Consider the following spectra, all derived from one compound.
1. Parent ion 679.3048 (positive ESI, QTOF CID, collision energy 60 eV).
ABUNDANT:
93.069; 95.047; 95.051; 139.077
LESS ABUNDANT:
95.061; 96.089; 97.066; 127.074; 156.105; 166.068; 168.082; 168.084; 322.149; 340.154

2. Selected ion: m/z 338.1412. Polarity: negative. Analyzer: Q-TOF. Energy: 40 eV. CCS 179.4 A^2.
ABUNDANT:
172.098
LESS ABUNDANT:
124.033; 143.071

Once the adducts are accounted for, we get 339.1488 from 679.3048 as [2M+H]+, 339.1485 from 338.1412 as [M-H]-.
Question: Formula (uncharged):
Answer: C17H22FNO5
Question: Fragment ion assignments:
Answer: from the [M-H]- precursor, 172.098 C8H14NO3-; 143.071 C7H11O3-; 124.033 C7H5FO-
Question: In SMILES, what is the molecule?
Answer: COc1ccc(CC(=O)NCC(C(=O)O)C2CCOCC2)cc1F
